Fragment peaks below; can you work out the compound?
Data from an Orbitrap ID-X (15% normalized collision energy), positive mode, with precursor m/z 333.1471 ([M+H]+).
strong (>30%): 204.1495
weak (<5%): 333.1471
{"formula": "C17H21ClN4O", "smiles": "C1CC(COc2ccncc2Cl)CCN1c1ncc(CC)cn1", "name": "2-(4-{[(3-chloropyridin-4-yl)oxy]methyl}piperidin-1-yl)-5-ethylpyrimidine"}
